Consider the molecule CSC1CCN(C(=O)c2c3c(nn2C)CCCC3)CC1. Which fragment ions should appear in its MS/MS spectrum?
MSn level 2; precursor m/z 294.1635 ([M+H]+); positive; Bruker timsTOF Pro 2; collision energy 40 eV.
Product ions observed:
• 110.060	12
• 130.032	19
• 130.069	38
• 135.092	12
• 149.108	15
• 150.116	12
• 163.087	100
• 294.165	37
CCS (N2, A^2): 173.5
